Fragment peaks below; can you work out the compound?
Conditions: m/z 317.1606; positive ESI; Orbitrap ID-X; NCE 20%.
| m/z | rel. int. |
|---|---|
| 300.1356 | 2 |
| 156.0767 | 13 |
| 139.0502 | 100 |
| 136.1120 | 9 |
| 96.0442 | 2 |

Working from [M+H]+: M = 317.1606 - 1.0073 = 316.1533 Da.
5 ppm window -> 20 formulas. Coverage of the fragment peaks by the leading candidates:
C16H20N4O3 -0.7 ppm, 100%
C10H21N8O2P +2.6 ppm, 98%
C9H17FN10O2 +4.2 ppm, 98%
C13H21FN4O4 -4.3 ppm, 100%
Tied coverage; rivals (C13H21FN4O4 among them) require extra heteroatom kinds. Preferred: C16H20N4O3, -0.7 ppm, RDBE 9.
Given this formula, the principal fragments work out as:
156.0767 C6H10N3O2+, loss of C10H11NO
139.0502 C6H7N2O2+, loss of C10H14N2O
136.1120 C9H14N+, loss of C7H7N3O3
Rough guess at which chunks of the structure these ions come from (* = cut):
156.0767 *NCc1cn(C)c(=O)[nH]c1=O
139.0502 *Cc1cn(C)c(=O)[nH]c1=O
136.1120 *Nc1ccc(CC)c(C)c1
Structure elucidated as CCc1ccc(NC(=O)NCc2cn(C)c(=O)[nH]c2=O)cc1C; its formula is C16H20N4O3.
